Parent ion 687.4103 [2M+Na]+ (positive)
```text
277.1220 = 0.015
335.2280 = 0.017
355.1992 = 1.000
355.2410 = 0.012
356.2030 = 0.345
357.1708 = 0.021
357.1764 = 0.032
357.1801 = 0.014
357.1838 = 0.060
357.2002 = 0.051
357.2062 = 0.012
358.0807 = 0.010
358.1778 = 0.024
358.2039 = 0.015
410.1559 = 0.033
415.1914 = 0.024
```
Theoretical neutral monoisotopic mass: 332.2100. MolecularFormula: C19H28N2O3. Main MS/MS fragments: 355.1992 C19H28N2NaO3+. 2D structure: O=C(NC(Cc1ccccc1)C1CCCC1)N1CCOC(CO)C1. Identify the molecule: N-(1-cyclopentyl-2-phenylethyl)-2-(hydroxymethyl)morpholine-4-carboxamide. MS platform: Bruker timsTOF Pro 2. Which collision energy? 20 eV. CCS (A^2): 256.5.
